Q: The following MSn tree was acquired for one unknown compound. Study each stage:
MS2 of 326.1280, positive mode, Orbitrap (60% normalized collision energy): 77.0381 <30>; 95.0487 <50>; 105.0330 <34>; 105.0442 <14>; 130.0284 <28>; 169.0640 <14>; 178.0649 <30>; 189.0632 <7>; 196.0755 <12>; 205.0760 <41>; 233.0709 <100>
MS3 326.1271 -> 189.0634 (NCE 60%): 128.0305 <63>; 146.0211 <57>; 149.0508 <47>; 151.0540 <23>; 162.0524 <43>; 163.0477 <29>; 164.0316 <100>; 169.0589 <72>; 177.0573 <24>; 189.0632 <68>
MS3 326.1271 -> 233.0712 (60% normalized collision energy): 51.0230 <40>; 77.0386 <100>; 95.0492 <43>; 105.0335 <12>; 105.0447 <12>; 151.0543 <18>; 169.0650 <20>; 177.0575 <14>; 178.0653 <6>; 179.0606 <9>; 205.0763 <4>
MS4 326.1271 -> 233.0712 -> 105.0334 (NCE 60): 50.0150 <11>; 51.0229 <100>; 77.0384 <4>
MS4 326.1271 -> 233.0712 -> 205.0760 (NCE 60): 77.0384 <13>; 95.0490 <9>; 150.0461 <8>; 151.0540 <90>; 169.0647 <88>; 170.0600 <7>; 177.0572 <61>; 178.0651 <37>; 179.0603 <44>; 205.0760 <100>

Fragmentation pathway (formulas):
C21H16N3O+ -(C6H7N)-> C15H9N2O+ -(C8H4N2)-> C7H5O+
C21H16N3O+ -(C6H7N)-> C15H9N2O+ -(CO)-> C14H9N2+
Question: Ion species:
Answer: [M+H]+
Question: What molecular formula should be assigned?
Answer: C21H15N3O
Question: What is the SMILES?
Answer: N#Cc1ccc(C=Nc2ccccc2C(=O)Nc2ccccc2)cc1
